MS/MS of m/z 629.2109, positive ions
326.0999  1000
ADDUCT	[2M+Na]+
NEUTRAL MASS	303.1107
FORMULA	C16H17NO5
INSTRUMENT	Bruker timsTOF Pro 2
COLLISION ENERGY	20 eV
CCS	238.8
